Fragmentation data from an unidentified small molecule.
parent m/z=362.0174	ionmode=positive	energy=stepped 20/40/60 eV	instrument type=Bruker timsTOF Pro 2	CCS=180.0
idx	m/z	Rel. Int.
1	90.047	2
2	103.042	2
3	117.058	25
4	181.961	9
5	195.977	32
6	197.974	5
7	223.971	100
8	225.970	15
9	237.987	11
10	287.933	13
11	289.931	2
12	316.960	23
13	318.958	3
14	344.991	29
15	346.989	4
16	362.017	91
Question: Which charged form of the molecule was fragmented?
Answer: [M+H]+
Question: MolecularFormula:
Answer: C12H16BrN3O3S
Question: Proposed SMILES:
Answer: NCCCNS(=O)(=O)c1cc2c(cc1Br)CCC(=O)N2
